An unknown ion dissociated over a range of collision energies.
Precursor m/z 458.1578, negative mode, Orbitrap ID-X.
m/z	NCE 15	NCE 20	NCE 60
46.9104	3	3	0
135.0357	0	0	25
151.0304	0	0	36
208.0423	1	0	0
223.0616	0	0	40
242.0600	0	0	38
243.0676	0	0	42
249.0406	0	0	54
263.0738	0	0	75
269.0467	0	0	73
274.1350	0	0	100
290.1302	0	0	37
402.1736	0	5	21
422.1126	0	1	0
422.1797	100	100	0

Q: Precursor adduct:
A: [M+Cl]-
Q: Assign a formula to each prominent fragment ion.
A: 422.1797 C20H23F3N5O2-, 402.1736 C20H22F2N5O2-
Q: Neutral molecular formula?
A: C20H24F3N5O2
Q: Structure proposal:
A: CC1CCCCN1CC(=O)Nc1ccc(F)c(NC(=O)c2cnn(C)c2C(F)F)c1
